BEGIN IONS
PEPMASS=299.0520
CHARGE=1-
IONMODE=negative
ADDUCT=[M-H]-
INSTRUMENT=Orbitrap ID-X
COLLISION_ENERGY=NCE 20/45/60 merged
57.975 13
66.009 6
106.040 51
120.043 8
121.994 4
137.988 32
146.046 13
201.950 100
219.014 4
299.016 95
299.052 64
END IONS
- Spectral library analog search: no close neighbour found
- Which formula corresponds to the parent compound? C13H9FN6S
- What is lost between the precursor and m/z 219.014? C4H4N2
- Which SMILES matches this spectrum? Cc1cc(-c2nnc3sc(-c4cccc(F)c4)nn23)n[nH]1
